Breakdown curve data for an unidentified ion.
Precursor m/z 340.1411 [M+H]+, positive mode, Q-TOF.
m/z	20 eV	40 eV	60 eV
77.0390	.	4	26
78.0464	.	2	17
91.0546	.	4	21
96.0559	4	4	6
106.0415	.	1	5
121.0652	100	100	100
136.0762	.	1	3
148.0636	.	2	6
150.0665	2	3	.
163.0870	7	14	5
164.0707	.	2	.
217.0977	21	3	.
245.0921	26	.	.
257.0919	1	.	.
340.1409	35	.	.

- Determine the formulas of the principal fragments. 245.0921 C13H13N2O3+; 217.0977 C12H13N2O2+; 163.0870 C9H11N2O+; 121.0652 C8H9O+; 91.0546 C7H7+; 78.0464 C6H6+; 77.0390 C6H5+
- Provide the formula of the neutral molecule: C17H17N5O3
- Any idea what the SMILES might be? COc1ccc(Cc2noc(C3CC(=O)N(c4cn[nH]c4)C3)n2)cc1
